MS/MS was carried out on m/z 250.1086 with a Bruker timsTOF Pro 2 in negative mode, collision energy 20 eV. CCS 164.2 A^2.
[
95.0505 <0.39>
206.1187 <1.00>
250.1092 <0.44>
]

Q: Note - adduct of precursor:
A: [M-H]-
Q: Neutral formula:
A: C13H17NO4
Q: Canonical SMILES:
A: CCc1ccc(C(=O)N2CCCC(C(=O)O)C2)o1
